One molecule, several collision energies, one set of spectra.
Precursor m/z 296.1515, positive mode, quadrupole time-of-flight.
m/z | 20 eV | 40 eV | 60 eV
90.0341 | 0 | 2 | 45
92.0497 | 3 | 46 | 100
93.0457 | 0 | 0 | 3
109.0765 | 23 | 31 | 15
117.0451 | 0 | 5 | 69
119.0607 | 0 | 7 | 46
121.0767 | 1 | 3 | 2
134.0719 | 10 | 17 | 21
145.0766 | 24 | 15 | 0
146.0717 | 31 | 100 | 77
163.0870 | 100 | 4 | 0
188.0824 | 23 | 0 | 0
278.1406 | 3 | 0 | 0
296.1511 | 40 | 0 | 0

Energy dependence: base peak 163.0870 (C9H11N2O+) at low CE -> 92.0497 (C6H6N+) at high CE.
Q: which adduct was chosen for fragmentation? [M+H]+. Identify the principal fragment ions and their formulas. 188.0824 C10H10N3O+; 163.0870 C9H11N2O+; 146.0717 C8H8N3+; 145.0766 C9H9N2+; 134.0719 C7H8N3+; 119.0607 C7H7N2+; 117.0451 C7H5N2+; 109.0765 C6H9N2+. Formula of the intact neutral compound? C16H17N5O. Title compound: 3-[(3-cyano-6-methylpyridin-2-yl)amino]-N-[(pyridin-2-yl)methyl]propanamide. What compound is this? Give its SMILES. Cc1ccc(C#N)c(NCCC(=O)NCc2ccccn2)n1.
